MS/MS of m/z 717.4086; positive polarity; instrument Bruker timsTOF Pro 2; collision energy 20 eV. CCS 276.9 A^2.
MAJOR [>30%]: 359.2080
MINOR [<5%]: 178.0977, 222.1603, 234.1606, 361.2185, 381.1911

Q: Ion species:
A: [2M+H]+
Q: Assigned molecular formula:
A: C19H26N4O3
Q: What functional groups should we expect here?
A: amide; lactam; furan; pyrazole
Q: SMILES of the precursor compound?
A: C1C(=O)N(C(C)(C)C)C(c2cnn(C)c2)C1CNC(=O)c1coc(C)c1
